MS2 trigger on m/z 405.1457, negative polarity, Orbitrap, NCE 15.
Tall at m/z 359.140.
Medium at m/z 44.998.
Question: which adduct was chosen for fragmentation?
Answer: [M+HCOO]-
Question: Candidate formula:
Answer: C22H20N2O3
Question: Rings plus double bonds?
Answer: 14
Question: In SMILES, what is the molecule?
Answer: CCOc1ccccc1C(=O)Nc1cccc(NC(=O)c2ccccc2)c1
